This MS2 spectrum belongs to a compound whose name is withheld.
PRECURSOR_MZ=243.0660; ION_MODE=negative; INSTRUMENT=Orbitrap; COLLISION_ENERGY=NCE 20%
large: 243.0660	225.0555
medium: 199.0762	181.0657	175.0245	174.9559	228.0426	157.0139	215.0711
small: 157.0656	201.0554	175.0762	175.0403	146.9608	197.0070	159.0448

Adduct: [M-H]-
Neutral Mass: 244.0736
Fragments: 225.0555 C14H9O3-; 215.0711 C13H11O3-; 199.0762 C13H11O2-; 181.0657 C13H9O-
Formula: C14H12O4
Rdbe: 9
Class: Phenylpropanoids and polyketides > Stilbenes
Groups: phenol, benzene ring
Smiles: Oc1cc(O)cc(C=Cc2c(O)cccc2O)c1
Name: Gnetol
